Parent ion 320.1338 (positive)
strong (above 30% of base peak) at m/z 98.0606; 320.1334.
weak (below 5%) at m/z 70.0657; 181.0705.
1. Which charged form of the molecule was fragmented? [M+H]+
2. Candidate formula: C12H16F3N5O2
3. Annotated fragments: 98.0606 C5H8NO+
4. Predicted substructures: amide; lactam; trifluoromethyl
5. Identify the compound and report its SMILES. CN1C(=O)CCC1CC(=O)NCC(n1cncn1)C(F)(F)F
6. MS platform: Bruker timsTOF Pro 2
7. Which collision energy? stepped 20/40/60 eV
8. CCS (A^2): 157.7
